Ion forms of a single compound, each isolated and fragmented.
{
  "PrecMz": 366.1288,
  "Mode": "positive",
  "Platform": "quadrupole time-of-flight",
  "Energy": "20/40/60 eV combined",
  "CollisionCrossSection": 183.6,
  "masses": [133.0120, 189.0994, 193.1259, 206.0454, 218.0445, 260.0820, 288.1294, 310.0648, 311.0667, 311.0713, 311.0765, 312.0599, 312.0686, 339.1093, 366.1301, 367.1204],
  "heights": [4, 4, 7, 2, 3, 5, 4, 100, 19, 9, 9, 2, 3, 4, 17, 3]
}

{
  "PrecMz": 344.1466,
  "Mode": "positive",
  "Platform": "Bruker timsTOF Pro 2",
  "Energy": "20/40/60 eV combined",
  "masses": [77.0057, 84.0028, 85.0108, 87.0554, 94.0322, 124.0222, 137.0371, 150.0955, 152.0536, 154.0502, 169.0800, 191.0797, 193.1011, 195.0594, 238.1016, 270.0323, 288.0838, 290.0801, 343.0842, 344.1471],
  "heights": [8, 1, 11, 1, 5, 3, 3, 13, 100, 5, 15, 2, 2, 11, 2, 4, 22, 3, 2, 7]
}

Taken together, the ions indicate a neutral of 343.1396 from 366.1288 as [M+Na]+; 343.1393 from 344.1466 as [M+H]+.
Question: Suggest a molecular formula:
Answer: C15H25N3O2S2
Question: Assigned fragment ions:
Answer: from the [M+Na]+ precursor, 310.0648 C11H17N3NaO2S2+; 260.0820 C11H15N3NaOS+
Question: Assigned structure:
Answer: C(CNC(=O)NC(C)c1csc(C2CC2)n1)S(=O)C(C)(C)C
